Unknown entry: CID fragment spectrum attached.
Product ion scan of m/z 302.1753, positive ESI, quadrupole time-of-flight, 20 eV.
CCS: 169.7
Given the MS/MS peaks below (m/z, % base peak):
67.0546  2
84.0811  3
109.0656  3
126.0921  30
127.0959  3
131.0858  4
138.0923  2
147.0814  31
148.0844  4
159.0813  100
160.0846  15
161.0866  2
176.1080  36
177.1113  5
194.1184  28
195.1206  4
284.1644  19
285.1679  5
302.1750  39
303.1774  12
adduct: [M+H]+
formula: C18H23NO3
smiles: Cc1cccc(CC(CNC(=O)CC2C=CCC2)C(=O)O)c1
